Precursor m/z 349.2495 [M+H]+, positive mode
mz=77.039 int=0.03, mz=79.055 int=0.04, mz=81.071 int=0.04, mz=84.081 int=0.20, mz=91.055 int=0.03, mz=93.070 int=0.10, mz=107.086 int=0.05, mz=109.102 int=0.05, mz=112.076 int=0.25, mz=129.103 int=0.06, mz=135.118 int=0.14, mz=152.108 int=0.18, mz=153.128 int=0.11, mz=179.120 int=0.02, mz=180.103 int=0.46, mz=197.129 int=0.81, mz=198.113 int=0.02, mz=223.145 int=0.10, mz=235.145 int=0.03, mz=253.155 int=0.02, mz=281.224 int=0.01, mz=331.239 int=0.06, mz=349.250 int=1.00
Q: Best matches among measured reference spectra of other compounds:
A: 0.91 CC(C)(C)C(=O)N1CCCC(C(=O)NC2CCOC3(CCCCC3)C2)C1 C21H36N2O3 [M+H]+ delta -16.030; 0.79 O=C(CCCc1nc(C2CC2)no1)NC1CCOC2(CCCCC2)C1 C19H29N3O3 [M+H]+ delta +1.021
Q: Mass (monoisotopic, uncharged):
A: 348.2413
Q: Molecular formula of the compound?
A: C20H32N2O3
Q: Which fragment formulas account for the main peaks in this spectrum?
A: 223.145 C12H19N2O2+, 197.129 C10H17N2O2+, 180.103 C10H14NO2+, 153.128 C10H17O+, 152.108 C9H14NO+, 135.118 C10H15+, 112.076 C6H10NO+, 84.081 C5H10N+
Q: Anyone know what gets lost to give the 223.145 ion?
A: C8H14O
Q: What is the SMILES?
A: O=C(NC1CCOC2(CCCCC2)C1)C1CCCN(C(=O)C2CC2)C1
Q: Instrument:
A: Bruker timsTOF Pro 2
Q: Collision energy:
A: 20/40/60 eV combined
Q: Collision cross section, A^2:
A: 192.2
